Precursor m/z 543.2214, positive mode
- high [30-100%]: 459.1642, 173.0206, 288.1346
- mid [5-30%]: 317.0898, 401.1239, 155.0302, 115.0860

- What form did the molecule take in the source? [M+H]+
- Monoisotopic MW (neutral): 542.2141
- Elemental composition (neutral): C28H29F3N4O4
- Neutral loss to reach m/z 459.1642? C5H8O
- Resolved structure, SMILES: Cc1ncc(NC(=O)c2cccc(C(F)(F)F)c2)cc1-c1cnc(OC2CCOCC2)c(N2CCOCC2)c1
- Instrument: Orbitrap ID-X
- Which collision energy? NCE 60%
